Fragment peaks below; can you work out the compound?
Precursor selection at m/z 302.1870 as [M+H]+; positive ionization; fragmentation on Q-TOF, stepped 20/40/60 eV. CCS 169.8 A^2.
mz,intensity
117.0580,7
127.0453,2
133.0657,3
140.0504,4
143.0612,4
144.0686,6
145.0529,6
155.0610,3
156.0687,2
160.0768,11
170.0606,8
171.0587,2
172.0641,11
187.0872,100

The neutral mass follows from [M+H]+ as 302.1870 - 1.0073 = 301.1797 Da.
Only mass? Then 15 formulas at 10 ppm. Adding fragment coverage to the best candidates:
C9H25ClFN7O +1.4 ppm, 64%
C8H25FN7O2P +1.9 ppm, 78%
C17H23N3O2 +2.3 ppm, 97%
C12H24ClN7 +5.2 ppm, 23%
C10H20FN9O +7.4 ppm, 85%
Note: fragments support C17H23N3O2 best. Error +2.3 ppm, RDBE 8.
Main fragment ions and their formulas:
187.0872 C11H11N2O+, loss of C6H13NO
172.0641 C10H8N2O+, loss of C7H16NO
170.0606 C11H8NO+, loss of C6H16N2O
144.0686 C9H8N2+, loss of C8H16NO2
143.0612 C9H7N2+, loss of C8H17NO2
Give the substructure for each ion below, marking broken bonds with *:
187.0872 *Cc1c[nH]nc1-c1ccc(OC)cc1
172.0641 *c1c[nH]nc1-c1ccc(OC)cc1
144.0686 *c1ccc(-c2n[nH]cc2*)cc1
143.0612 *c1ccc(-c2n[nH]cc2*)cc1
Formula C17H23N3O2 - structure c1cc(OC)ccc1-c1n[nH]cc1CNCC1CCCOC1.
